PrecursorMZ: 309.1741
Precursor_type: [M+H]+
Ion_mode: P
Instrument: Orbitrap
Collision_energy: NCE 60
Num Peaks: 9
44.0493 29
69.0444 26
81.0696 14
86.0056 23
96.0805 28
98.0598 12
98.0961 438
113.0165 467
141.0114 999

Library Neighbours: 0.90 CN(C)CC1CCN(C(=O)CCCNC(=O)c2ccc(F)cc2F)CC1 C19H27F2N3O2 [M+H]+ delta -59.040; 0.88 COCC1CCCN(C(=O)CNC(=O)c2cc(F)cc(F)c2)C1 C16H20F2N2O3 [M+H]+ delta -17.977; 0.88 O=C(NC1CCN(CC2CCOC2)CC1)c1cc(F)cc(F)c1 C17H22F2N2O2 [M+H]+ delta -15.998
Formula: C15H24N4OS
Smiles: CNc1ncc(C(=O)N2CCCC(N3CCCC3)CC2)s1
